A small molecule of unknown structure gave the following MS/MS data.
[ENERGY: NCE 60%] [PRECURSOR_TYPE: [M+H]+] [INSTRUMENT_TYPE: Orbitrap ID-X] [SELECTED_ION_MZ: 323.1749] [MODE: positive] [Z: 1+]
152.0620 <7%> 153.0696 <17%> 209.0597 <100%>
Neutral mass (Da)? 322.1681. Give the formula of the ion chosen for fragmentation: C20H23N2O2+. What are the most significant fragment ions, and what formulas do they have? 209.0597 C14H9O2+; 153.0696 C12H9+; 152.0620 C12H8+. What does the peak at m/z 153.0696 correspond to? C12H9+. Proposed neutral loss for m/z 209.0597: C6H14N2. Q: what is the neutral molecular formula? C20H22N2O2. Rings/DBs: 11. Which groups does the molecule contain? amide; ketone; tertiary amine; benzene ring; piperazine. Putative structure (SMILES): CCN1CCN(C(=O)c2ccccc2C(=O)c2ccccc2)CC1.
